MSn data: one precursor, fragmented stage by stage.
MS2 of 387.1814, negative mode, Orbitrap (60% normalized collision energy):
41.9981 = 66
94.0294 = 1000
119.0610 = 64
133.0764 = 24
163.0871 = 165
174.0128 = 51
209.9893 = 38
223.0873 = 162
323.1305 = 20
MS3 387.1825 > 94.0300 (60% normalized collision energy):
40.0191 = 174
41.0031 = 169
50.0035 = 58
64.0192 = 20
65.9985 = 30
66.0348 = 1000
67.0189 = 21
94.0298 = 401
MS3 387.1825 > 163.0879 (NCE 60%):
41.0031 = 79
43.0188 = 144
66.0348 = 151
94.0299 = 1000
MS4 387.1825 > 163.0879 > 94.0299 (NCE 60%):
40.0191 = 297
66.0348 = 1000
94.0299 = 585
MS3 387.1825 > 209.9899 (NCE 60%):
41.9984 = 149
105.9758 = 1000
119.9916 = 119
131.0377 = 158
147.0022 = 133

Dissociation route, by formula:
C23H23N4O2- -(C14H12N2O)-> C9H11N2O-
Question: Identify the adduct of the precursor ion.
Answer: [M-H]-
Question: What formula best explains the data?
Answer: C23H24N4O2
Question: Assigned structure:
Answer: C1CN(c2cncc(C(=O)Nc3cc(Cc4ccccn4)ccc3C)c2)CCO1
